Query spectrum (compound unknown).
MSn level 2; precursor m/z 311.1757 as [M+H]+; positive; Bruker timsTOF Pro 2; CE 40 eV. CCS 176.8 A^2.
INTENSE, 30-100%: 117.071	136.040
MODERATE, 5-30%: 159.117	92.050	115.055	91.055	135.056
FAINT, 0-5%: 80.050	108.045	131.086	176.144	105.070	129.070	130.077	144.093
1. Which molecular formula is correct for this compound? C19H22N2O2
2. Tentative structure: CCCC1c2ccccc2CCN1C(=O)c1c[nH]c(C)cc1=O
